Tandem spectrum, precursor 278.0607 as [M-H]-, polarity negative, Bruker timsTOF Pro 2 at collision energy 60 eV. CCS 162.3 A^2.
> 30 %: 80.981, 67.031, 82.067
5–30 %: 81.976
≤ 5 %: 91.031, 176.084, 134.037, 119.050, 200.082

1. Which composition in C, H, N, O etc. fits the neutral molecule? C12H13N3O3S
2. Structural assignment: CCCn1nccc1C(=O)Nc1cc(C(=O)O)cs1
